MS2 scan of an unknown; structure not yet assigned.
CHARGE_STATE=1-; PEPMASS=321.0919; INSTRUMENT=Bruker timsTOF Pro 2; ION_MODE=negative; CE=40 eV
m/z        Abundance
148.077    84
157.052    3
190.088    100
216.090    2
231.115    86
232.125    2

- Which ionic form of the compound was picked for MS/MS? [M-H]-
- what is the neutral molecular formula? C15H18N2O4S
- Any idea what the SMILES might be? CC(=O)NCc1ccc(C(=O)NC2(C(=O)O)CCSC2)cc1
